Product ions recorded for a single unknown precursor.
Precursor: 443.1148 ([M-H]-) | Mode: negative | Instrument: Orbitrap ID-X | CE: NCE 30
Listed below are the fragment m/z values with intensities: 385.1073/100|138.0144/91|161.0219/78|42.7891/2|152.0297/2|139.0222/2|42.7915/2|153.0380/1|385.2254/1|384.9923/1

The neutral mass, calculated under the [M-H]- assumption, is 443.1148 + 1.0073 = 444.1221 Da.
Formula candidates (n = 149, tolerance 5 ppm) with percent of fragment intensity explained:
C16H29O10PS +0.4 ppm, 98%
C21H23F3O5S +0.6 ppm, 98%
C14H23F3N6O3S2 -1.0 ppm, 98%
C19H25F5O2S2 +1.0 ppm, 98%
C19H20N6O5S +1.1 ppm, 98%
Fragment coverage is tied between C21H23F3O5S and C16H29O10PS; the assignment is C21H23F3O5S (+0.6 ppm, RDBE 9).
Top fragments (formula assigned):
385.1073 C19H20F3O3S-, loss of C2H2O2
161.0219 C7H4F3O-, loss of C14H18O4S
138.0144 C7H6OS-, loss of C14H16F3O4
Fragment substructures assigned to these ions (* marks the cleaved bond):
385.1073 *Oc1ccc(SCC(COc2ccc(C(F)(F)F)cc2)OCC)cc1C
161.0219 *Oc1ccc(C(F)(F)F)cc1
138.0144 *Oc1ccc(S*)cc1C
The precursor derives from Seladelpar (C21H23F3O5S), SMILES CCOC(COc1ccc(C(F)(F)F)cc1)CSc1ccc(OCC(=O)O)c(C)c1.
